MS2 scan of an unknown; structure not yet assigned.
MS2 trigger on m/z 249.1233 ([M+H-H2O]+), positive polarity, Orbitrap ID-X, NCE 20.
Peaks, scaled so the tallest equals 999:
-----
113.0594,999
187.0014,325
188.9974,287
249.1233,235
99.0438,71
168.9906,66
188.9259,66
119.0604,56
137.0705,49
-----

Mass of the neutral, [M+H-H2O]+ basis: 249.1233 + 17.0033 = 266.1266 Da
There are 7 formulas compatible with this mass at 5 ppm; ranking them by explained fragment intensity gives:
C13H18N2O4 -0.3 ppm, 61%
C7H19N6O3P +3.6 ppm, 58%
C10H19FN2O5 -4.6 ppm, 56%
C8H19ClN6O2 +3.0 ppm, 0%
Note: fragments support C13H18N2O4 best. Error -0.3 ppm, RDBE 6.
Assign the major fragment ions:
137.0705 C7H9N2O+, loss of C6H8O2
119.0604 C7H7N2+, loss of C6H10O3
113.0594 C6H9O2+, loss of C7H8N2O
99.0438 C5H7O2+, loss of C8H10N2O
Candidate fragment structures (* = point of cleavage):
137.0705 *NC(=O)c1cccc(C)n1
113.0594 *C(=O)CC(*)(C)COC
99.0438 *CC(*)(C)CC(=O)O
These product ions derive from COCC(C)(CC(=O)O)NC(=O)c1cccc(C)n1, molecular formula C13H18N2O4.
